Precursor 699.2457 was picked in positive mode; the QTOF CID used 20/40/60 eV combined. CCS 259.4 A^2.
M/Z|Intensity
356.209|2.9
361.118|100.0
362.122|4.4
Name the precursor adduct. [2M+Na]+
Neutral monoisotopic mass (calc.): 338.1267
Chemical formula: C19H18N2O4
